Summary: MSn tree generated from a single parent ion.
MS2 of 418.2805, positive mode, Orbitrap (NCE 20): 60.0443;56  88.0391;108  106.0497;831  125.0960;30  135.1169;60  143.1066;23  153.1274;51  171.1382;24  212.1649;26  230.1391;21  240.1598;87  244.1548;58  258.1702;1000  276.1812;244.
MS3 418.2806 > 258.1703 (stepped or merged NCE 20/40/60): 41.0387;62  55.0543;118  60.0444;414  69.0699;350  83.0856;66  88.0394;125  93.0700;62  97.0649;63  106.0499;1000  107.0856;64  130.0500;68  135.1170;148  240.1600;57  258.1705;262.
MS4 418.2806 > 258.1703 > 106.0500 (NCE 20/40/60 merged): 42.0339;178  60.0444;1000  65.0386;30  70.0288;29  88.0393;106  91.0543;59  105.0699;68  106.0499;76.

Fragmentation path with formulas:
C21H40NO7+ -(C8H16O3)-> C13H24NO4+ -(C10H16O)-> C3H8NO3+
Adduct: [M+H]+
Formula: C21H39NO7
Smiles: CC(C)CCCCC(CC(=O)NC(CO)C(=O)O)OC(=O)CC(O)CCC(C)C
Name: 3-hydroxy-2-[[3-(3-hydroxy-6-methylheptanoyl)oxy-8-methylnonanoyl]amino]propanoic acid
